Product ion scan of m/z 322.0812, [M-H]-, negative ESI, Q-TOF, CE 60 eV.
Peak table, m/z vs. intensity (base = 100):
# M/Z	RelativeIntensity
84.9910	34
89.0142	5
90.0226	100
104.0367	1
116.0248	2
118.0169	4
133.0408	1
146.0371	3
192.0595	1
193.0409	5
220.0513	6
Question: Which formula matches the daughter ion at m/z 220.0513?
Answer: C13H6N3O-
Question: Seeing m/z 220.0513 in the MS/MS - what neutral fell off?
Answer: C2H5F3O
Question: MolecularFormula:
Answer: C15H12F3N3O2
Question: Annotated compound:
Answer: 4-cyano-N-methyl-N-{[3-(trifluoromethoxy)phenyl]methyl}-1H-pyrrole-2-carboxamide
Question: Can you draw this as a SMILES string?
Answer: O(c1cccc(CN(C)C(=O)c2cc(C#N)c[nH]2)c1)C(F)(F)F
